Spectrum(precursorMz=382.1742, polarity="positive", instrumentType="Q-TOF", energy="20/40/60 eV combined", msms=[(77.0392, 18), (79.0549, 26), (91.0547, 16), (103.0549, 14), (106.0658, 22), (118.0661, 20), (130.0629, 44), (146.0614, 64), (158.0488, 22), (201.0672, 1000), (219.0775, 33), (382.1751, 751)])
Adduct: [M+H]+
Neutral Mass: 381.1664
Precursor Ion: C19H23F3N3O2+
Fragments: 201.0672 C11H9N2O2+
Formula: C19H22F3N3O2
Rdbe: 9
Groups: amide; benzene ring; piperidine; pyrazole; trifluoromethyl
Smiles: Cc1ccc(-n2[nH]c(C(=O)N3CCC(C(F)(F)F)C(C)(C)C3)cc2=O)cc1
